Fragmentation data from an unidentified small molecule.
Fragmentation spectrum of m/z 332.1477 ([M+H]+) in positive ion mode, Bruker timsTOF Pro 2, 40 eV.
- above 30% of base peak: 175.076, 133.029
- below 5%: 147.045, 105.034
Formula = C16H20F3NO3
Smiles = c1ccc(C(=O)NC(CC)C(O)C(F)(F)F)c2c1C(C)(C)CO2
